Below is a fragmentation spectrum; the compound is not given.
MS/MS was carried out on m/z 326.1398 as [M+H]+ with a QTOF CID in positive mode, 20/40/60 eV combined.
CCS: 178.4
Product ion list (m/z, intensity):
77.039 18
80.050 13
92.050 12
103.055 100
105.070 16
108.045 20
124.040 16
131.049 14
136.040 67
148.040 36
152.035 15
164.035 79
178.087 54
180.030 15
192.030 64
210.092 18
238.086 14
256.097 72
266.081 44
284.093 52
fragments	284.093 C16H14NO4+; 266.081 C16H12NO3+; 256.097 C15H14NO3+; 192.030 C9H6NO4+; 178.087 C10H12NO2+; 164.035 C8H6NO3+; 136.040 C7H6NO2+; 103.055 C8H7+
formula	C19H19NO4
smiles	OC(=O)c1ccc(OC(C)C)c(NC(=O)C2Cc3ccccc32)c1
name	3-{bicyclo[4.2.0]octa-1,3,5-triene-7-amido}-4-(propan-2-yloxy)benzoic acid
